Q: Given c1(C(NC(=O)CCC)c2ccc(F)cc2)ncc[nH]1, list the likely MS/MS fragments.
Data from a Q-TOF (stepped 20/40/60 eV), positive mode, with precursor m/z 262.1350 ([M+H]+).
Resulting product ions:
peaks <- data.frame(m_z = c(101.039, 121.045, 128.051, 134.041, 148.057, 174.059, 175.068, 262.136),
  rel_int = c(50, 49, 38, 21, 154, 146, 999, 32),
  annotation = c(NA, NA, NA, "C8H5FN+", "C9H7FN+", "C10H7FN2+", "C10H8FN2+", "C14H17FN3O+"))
